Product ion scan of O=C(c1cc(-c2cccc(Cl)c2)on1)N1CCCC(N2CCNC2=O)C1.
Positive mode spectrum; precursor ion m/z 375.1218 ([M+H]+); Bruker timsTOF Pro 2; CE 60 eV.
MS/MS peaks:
<mz_array>70.029 82.065 87.056 99.055 110.061 111.000 123.000 125.015 138.995 150.011 153.103 206.001</mz_array>
<intensity_array>4 10 8 13 14 41 8 4 100 22 5 46</intensity_array>
CCS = 190.7
